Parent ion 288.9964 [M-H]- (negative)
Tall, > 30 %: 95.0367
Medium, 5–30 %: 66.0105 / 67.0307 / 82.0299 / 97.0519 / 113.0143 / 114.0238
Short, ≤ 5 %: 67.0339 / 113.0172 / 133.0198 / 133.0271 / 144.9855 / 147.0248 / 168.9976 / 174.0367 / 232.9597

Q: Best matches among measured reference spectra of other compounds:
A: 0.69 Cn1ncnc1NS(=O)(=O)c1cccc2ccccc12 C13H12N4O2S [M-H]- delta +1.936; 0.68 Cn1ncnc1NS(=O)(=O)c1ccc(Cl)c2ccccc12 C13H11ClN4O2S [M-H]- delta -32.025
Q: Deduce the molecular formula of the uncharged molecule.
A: C9H8ClFN4O2S
Q: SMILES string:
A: Cn1ncnc1NS(=O)(=O)c1ccc(F)cc1Cl
Q: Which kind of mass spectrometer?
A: Bruker timsTOF Pro 2
Q: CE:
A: 60 eV
Q: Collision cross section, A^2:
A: 154.5
